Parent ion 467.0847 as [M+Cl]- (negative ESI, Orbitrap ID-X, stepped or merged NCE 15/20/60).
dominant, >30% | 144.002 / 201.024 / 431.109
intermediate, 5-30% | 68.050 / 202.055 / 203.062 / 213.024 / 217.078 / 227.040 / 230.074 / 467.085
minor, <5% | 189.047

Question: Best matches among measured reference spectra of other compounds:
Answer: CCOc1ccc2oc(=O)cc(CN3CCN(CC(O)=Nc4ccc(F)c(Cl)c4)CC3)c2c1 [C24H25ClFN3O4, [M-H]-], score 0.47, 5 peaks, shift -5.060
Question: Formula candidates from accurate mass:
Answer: C17H20N8O2S2 (+0.5 ppm), C15H21ClN6O7 (-1.7 ppm), C21H19ClF2N4O2 (-2.7 ppm); 142 CHNOPSFCl formulas within 5 ppm
Question: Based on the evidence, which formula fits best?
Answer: C21H19ClF2N4O2
Question: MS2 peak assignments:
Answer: 431.109 C21H18ClF2N4O2-; 230.074 C12H9FN3O-; 217.078 C12H10FN2O-; 201.024 C8H7ClFN2O-; 144.002 C6H4ClFN-
Question: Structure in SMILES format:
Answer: O=C(CN1CCC2(CC1)N=C(c1cccc(F)c1)C(=O)N2)Nc1ccc(F)c(Cl)c1
